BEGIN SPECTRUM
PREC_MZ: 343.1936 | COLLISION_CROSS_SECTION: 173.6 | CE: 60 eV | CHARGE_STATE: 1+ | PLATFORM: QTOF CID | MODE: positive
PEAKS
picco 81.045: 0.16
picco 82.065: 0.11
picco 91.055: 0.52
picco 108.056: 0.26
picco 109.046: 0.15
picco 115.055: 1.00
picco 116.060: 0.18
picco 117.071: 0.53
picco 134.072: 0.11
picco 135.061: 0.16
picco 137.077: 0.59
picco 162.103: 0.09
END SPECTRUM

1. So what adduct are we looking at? [M+H]+
2. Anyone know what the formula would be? C19H23FN4O
3. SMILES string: Cc1ccc(C(C)NC(=O)C2CCN(c3cnccn3)CC2)cc1F
